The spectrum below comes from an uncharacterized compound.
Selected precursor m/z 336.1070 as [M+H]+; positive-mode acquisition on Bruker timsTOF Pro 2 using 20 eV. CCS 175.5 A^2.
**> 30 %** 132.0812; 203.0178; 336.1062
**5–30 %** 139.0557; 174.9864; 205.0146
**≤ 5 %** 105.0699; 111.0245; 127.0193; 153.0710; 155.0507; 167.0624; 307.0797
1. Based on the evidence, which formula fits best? C17H18FNO3S
2. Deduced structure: CCOc1cc(S(=O)(=O)N2CCc3ccccc3C2)ccc1F
